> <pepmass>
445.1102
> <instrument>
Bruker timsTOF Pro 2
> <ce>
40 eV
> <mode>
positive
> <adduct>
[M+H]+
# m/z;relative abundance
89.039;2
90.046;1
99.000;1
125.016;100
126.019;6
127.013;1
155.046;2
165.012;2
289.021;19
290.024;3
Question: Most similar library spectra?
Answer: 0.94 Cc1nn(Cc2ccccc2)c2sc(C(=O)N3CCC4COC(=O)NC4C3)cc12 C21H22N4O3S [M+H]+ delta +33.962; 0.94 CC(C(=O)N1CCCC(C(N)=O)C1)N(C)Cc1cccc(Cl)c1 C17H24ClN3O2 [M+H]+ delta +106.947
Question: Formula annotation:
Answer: C21H21ClN4O3S
Question: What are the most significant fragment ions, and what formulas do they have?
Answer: 289.021 C14H10ClN2OS+
Question: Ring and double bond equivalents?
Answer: 13
Question: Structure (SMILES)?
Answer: Cc1nn(Cc2ccc(Cl)cc2)c2sc(C(=O)N3CCC4(CC3)COC(=O)N4)cc12
